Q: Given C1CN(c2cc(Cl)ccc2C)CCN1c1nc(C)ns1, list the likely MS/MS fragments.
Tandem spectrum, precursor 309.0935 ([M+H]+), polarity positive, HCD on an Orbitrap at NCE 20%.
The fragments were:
dominant (>30%):
309.0934
intermediate (5-30%):
142.0431
minor (<5%):
168.0578
